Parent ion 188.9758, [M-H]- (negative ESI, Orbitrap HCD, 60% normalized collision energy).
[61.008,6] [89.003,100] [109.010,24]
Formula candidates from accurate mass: C6H4FO4P (-0.2 ppm), C7H4ClFO3 (-1.2 ppm), C5F2N2O4 (+2.4 ppm); 5 CHNOPSFCl formulas within 5 ppm. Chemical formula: C7H4ClFO3. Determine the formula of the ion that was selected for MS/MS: C7H3ClFO3-. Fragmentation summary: 109.010 C6H2FO-; 89.003 C6HO-. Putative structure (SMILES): Clc1cc(F)cc(C(=O)O)c1O.
